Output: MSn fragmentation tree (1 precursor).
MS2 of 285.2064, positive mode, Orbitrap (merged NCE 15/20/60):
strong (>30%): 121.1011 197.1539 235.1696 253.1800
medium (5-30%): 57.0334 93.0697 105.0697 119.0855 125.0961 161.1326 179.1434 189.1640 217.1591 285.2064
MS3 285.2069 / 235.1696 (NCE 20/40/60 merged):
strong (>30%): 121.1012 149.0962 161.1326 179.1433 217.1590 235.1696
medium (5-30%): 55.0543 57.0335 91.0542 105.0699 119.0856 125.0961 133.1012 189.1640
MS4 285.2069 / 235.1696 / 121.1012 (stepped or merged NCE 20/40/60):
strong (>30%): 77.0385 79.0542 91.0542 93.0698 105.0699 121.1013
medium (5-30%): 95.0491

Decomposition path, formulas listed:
C16H29O4+, minus CH6O2 gives C15H23O2+, minus C6H10O2 gives C9H13+
ADDUCT: [M+H]+
FORMULA: C16H28O4
CLASS: Oxepanes
SMILES: CCCCCCC1OC23OC1CCC2CCC(O)C3O
